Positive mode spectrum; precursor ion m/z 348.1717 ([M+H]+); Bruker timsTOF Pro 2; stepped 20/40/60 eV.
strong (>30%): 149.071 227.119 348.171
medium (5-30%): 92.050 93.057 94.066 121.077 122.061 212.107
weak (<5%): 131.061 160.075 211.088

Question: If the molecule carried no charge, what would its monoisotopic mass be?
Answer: 347.1634
Question: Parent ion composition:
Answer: C21H22N3O2+
Question: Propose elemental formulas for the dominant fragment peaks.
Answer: 227.119 C14H15N2O+; 149.071 C8H9N2O+; 122.061 C7H8NO+; 121.077 C7H9N2+; 93.057 C6H7N+
Question: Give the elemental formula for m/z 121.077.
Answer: C7H9N2+
Question: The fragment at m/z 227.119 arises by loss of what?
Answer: C7H7NO
Question: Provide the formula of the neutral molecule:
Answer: C21H21N3O2
Question: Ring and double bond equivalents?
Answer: 13
Question: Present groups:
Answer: amide; methoxy; benzene ring; pyridine; indole
Question: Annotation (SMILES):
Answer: COc1ccc2[nH]cc(C3=CCN(C(=O)c4ccc(C)nc4)CC3)c2c1
